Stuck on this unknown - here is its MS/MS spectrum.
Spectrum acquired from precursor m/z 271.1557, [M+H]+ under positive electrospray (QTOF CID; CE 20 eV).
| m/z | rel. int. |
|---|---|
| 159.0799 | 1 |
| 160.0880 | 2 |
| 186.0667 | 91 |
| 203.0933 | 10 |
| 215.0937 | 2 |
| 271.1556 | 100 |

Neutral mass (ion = [M+H]+): 271.1557 - 1.0073 = 270.1484 Da.
Taking C15H18N4O from the 16 candidates at 10 ppm (+1.3 ppm error, RDBE 9).
Interpreting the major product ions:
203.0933 C10H11N4O+, loss of C5H8
186.0667 C10H8N3O+, loss of C5H11N
Fragment-to-structure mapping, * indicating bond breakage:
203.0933 *NC(=O)c1ccc(-c2nnc(C)[nH]2)cc1
186.0667 *C(=O)c1ccc(-c2nnc(C)[nH]2)cc1
Correct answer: Cc1nnc(-c2ccc(C(=O)NC3CC3(C)C)cc2)[nH]1 with formula C15H18N4O
